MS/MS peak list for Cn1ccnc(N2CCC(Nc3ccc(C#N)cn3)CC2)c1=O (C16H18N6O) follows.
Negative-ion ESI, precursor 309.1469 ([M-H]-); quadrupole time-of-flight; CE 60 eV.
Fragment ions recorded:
> 30 %: [117.0463; 118.0418]
5–30 %: [91.0293; 109.0281; 144.0565]
≤ 5 %: [108.0566; 124.0527]
